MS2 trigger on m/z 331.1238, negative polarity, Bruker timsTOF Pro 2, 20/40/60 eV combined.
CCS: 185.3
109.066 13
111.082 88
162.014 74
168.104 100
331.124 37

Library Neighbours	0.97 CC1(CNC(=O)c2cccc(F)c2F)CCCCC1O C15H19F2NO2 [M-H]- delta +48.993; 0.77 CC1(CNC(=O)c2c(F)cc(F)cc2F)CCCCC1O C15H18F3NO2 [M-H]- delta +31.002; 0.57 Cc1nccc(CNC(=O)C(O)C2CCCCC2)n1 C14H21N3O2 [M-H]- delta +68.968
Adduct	[M-H]-
Neutral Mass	332.1307
Formula	C16H20N4O2S
Smiles	CC1(CNC(=O)c2cnc(-c3ncccn3)s2)CCCCC1O
